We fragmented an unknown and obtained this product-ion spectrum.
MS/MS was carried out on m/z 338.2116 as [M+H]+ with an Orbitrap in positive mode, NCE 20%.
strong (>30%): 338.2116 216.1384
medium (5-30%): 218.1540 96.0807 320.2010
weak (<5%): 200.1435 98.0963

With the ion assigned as [M+H]+, the free molecule has mass 338.2116 - 1.0073 = 337.2043.
12 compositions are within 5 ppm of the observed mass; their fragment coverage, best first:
C13H29FN5O2P +0.1 ppm, 100%
C22H27NO2 +0.4 ppm, 100%
C12H25F2N7O2 +1.6 ppm, 100%
C19H28FNO3 -3.0 ppm, 88%
C17H28ClN5 +3.0 ppm, 88%
Tied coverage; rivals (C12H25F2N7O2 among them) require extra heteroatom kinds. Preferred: C22H27NO2, +0.4 ppm, RDBE 10.
Formulas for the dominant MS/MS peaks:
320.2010 C22H26NO+, loss of water (H2O)
218.1540 C14H20NO+, loss of C8H8O
216.1384 C14H18NO+, loss of C8H10O
200.1435 C14H18N+, loss of C8H10O2
96.0807 C6H10N+, loss of C16H18O2
Substructure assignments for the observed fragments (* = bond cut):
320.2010 *C(CC1CCCC(CC(=O)c2ccccc2)N1C)c1ccccc1
218.1540 *C1CCCC(CC(O)c2ccccc2)N1C
216.1384 *C1CCCC(CC(=O)c2ccccc2)N1C
200.1435 *C(CC1CCCC(*)N1C)c1ccccc1
Matched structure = lobeline, C22H27NO2, CN1C(CC(=O)c2ccccc2)CCCC1CC(O)c1ccccc1
Exact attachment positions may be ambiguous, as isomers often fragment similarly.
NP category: Alkaloids / Lysine alkaloids
